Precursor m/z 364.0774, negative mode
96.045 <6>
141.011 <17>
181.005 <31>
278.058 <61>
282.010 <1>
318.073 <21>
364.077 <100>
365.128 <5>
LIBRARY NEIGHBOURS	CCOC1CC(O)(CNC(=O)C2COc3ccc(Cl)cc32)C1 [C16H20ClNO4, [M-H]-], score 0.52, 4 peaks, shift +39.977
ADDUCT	[M+HCOO]-
NEUTRAL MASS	319.0787
FORMULA	C14H16ClF2NO3
SMILES	C1(O)(C(F)F)CCN(C(=O)COc2ccc(Cl)cc2C)C1
INSTRUMENT	Bruker timsTOF Pro 2
COLLISION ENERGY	20 eV
CCS	179.4
